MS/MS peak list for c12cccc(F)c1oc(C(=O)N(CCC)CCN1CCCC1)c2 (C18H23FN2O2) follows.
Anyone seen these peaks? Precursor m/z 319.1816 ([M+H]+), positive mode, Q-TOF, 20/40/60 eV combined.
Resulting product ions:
- intense: 163.020, 206.062, 248.109
- moderate: 107.030, 319.182
